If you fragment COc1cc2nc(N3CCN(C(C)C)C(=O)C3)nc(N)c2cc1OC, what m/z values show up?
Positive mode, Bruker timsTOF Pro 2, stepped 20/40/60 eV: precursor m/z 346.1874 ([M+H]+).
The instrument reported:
Intense (>30%): [346.189 [C17H24N5O3+],261.118]
Moderate (5-30%): [233.104 [C11H13N4O2+],231.089 [C11H11N4O2+],247.120 [C12H15N4O2+],245.104 [C12H13N4O2+],217.084,204.079,318.194 [C16H24N5O2+]]
Faint (<5%): [203.094 [C10H11N4O+],259.120 [C13H15N4O2+],218.081,205.078,177.068,189.073,262.139,243.089 [C12H11N4O2+],221.105 [C10H13N4O2+],191.083 [C10H11N2O2+]]
CCS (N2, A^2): 189.8
